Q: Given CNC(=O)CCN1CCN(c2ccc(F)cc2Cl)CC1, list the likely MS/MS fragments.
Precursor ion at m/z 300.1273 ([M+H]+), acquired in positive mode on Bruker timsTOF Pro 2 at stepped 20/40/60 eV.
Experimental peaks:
INTENSE (>30%): 227.0752,156.0017,300.1276. MODERATE (5-30%): 184.0330,212.0517,70.0652,128.9907. FAINT (<5%): 148.0561.
CCS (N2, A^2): 168.6
